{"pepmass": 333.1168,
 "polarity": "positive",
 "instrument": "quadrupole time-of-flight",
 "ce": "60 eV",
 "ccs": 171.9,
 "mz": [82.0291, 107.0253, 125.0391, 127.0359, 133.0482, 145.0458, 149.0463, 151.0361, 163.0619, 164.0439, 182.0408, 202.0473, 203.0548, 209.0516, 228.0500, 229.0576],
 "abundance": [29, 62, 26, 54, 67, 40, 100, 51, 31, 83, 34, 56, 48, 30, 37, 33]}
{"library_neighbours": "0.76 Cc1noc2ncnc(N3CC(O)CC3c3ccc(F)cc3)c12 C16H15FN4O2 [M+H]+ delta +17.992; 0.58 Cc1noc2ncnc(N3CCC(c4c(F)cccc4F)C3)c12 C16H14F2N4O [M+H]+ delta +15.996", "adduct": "[M+H]+", "neutral_mass": "332.1085", "candidate_formulas": "C9H14F2N10S (+1.1 ppm), C16H14F2N4O2 (+3.1 ppm), C21H17ClN2 (+4.5 ppm), C12H21N4O3PS (+7.0 ppm), C11H23ClFN2O4P (+8.2 ppm); 70 CHNOPSFCl formulas within 10 ppm", "formula": "C16H14F2N4O2", "rdbe": "11", "smiles": "Cc1noc2ncnc(N3CC(O)CC3c3cc(F)ccc3F)c12"}
